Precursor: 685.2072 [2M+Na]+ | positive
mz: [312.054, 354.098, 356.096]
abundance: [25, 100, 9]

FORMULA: C17H18ClN3O2
SMILES: CC1CC(C(=O)Nc2nccn(C)c2=O)(c2cccc(Cl)c2)C1
INSTRUMENT: Bruker timsTOF Pro 2
COLLISION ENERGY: 60 eV
CCS: 257.1
